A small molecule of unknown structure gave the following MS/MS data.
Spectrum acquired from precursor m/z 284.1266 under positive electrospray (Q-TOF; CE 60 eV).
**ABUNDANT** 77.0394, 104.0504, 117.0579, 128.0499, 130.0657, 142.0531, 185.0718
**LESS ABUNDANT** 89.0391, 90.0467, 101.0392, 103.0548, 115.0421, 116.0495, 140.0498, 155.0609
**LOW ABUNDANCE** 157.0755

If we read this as [M+H]+, the neutral should be 284.1266 - 1.0073 = 283.1193 Da.
Accurate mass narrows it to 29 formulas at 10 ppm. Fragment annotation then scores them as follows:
C10H14FN7O2 +0.1 ppm, 93%
C11H18N5O2P -1.7 ppm, 85%
C13H13N7O +4.1 ppm, 99%
C10H17N7OS -7.8 ppm, 85%
C8H13F4N7 +8.7 ppm, 73%
The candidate C13H13N7O wins on explained fragment intensity; error +4.1 ppm, RDBE 11.
Subformula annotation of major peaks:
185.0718 C11H9N2O+, loss of C2H5N5
155.0609 C10H7N2+, loss of C3H7N5O
142.0531 C9H6N2+, loss of C4H8N5O
128.0499 C9H6N+, loss of C4H8N6O
77.0394 C6H5+, loss of C7H9N7O; phenyl
Verdict: 4-methyl-1-phenyl-N-[(1H-1,2,3,4-tetrazol-5-yl)methyl]-1H-pyrazole-3-carboxamide, formula C13H13N7O, SMILES Cc1cn(-c2ccccc2)nc1C(=O)NCc1nnn[nH]1.
